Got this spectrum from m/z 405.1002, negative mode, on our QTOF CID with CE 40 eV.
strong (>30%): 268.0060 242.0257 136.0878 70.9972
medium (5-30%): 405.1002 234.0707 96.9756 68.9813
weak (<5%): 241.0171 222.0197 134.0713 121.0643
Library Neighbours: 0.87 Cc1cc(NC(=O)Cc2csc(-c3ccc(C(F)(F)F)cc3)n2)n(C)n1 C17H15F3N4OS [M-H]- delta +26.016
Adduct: [M-H]-
Formula: C19H17F3N4OS
Precursor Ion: C19H16F3N4OS-
Smiles: Cn1nc2c(c1NC(=O)Cc1csc(-c3ccc(C(F)(F)F)cc3)n1)CCC2
